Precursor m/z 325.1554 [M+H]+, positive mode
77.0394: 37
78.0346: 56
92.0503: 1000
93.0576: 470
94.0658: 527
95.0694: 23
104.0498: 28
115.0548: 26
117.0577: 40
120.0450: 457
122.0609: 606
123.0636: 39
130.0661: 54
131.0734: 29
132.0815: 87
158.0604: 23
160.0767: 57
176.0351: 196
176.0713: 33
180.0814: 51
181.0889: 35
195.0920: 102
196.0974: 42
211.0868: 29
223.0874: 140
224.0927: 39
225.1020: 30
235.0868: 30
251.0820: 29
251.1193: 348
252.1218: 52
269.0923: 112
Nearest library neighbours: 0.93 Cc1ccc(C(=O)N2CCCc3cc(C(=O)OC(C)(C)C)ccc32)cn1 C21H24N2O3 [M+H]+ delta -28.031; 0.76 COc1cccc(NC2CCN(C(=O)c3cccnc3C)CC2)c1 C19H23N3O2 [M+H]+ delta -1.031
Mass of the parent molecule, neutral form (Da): 324.1474
Which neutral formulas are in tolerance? C16H21FN2O4 (-1.3 ppm), C19H20N2O3 (+2.3 ppm), C17H17FN6 (-5.4 ppm), C19H20F4 (-6.1 ppm), C19H23ClF2 (+7.7 ppm); 42 CHNOPSFCl formulas within 10 ppm
Which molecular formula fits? C19H20N2O3
Product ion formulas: 269.0923 C15H13N2O3+, 251.1193 C16H15N2O+, 223.0874 C14H11N2O+, 122.0609 C7H8NO+, 120.0450 C7H6NO+, 94.0658 C6H8N+, 93.0576 C6H7N+, 92.0503 C6H6N+
Putative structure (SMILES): CCOC(=O)c1ccc2c(c1)CCCN2C(=O)c1ccc(C)nc1
Name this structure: ethyl 1-(6-methylpyridine-3-carbonyl)-1,2,3,4-tetrahydroquinoline-6-carboxylate
Instrument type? Bruker timsTOF Pro 2
Energy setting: 60 eV
Collision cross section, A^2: 184.7
